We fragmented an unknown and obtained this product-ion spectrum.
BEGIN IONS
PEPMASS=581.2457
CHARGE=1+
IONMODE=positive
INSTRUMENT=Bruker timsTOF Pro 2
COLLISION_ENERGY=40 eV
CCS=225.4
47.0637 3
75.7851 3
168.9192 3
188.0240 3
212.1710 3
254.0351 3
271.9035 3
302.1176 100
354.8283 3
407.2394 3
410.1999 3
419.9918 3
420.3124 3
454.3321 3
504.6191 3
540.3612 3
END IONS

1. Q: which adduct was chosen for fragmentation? [2M+Na]+
2. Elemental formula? C15H21NO2S
3. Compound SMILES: CSCc1cccc(CNC(=O)CC2CCCO2)c1
4. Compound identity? N-({3-[(methylsulfanyl)methyl]phenyl}methyl)-2-(oxolan-2-yl)acetamide
